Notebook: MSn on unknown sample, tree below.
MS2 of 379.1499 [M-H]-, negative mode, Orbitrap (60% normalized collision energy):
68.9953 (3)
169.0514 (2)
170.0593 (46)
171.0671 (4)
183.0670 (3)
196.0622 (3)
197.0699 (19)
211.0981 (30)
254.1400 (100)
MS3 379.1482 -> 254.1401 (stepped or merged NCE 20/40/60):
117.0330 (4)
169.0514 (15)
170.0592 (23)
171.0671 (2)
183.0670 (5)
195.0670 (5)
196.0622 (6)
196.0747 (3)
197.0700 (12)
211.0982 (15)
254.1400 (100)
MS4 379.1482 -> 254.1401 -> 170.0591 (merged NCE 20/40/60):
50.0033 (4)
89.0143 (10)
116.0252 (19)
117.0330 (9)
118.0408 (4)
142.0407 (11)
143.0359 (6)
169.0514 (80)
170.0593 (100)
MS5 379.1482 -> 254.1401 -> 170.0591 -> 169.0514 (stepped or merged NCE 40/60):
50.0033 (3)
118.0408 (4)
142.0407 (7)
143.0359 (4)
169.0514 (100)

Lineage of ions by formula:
C17H18F3N6O- -(C3H2F3NO)-> C14H16N5- -(C5H10N)-> C9H6N4- -(H)-> C9H5N4-
Question: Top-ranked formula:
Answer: C17H19F3N6O
Question: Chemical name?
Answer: Upadacitinib
Question: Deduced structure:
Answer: C1C(c2cnc3cnc4[nH]ccc4n23)C(CC)CN1C(=O)NCC(F)(F)F
